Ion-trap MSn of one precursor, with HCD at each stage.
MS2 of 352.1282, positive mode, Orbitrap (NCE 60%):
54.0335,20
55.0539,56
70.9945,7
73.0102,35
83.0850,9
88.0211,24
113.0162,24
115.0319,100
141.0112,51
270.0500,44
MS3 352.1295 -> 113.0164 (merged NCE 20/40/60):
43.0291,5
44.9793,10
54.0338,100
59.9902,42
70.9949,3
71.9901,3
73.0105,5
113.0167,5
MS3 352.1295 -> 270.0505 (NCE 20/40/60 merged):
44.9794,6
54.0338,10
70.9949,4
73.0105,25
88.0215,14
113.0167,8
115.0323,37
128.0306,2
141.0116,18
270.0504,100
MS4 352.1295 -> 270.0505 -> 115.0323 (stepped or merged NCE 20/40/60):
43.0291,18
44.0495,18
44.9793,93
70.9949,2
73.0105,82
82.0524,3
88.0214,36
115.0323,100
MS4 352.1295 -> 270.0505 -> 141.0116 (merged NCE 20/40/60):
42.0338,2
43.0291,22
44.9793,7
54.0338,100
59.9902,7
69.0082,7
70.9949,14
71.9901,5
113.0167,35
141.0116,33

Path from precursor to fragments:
C17H20F2N3OS+ -(C13H15F2NO)-> C4H5N2S+
C17H20F2N3OS+ -(C6H10)-> C11H10F2N3OS+ -(C7H3F2NO)-> C4H7N2S+
C17H20F2N3OS+ -(C6H10)-> C11H10F2N3OS+ -(C6H5F2N)-> C5H5N2OS+
{"adduct": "[M+H]+", "formula": "C17H19F2N3OS", "smiles": "Cc1nc(NC2CCCCC2)sc1C(=O)Nc1ccc(F)cc1F"}
